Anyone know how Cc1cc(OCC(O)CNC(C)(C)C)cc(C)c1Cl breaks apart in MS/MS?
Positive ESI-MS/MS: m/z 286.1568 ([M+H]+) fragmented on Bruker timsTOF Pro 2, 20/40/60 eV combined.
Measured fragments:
high [above 30% of base peak]	230.095
mid [5-30%]	286.157	195.058	169.042	160.088	159.081	139.031	103.055	77.039	74.060
